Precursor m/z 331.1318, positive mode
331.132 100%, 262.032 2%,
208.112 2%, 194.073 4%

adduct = [M+H]+
formula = C17H19ClN4O
fragments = 194.073 C11H13ClN+
smiles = CC1(C)CN(C(=O)C2CCc3nncn3C2)c2cccc(Cl)c21
instrument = Orbitrap ID-X
collision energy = NCE 20%
